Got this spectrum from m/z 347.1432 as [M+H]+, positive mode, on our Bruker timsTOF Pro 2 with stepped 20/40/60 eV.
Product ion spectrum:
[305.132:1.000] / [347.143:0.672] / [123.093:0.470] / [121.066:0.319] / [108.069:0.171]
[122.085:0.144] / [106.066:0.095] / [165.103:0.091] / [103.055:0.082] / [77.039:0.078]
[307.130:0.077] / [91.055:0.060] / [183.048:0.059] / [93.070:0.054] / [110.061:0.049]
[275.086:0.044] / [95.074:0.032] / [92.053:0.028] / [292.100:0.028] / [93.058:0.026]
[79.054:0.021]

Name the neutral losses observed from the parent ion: C2H2O (ketene) to 305.132
Which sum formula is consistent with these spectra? C18H22N2O3S
Structure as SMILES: C(C)(=O)N(C)c1cccc(NC(C)c2ccc(S(C)(=O)=O)cc2)c1
